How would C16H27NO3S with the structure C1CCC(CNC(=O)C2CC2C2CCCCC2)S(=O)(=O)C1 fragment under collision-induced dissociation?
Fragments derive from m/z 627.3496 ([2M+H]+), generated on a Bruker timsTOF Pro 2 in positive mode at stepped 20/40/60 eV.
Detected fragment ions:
314.1790,100%(C16H28NO3S+) 91.0552,9%(C7H7+) 151.1133,7%(C10H15O+) 218.0867,3%
Ion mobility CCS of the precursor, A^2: 247.8
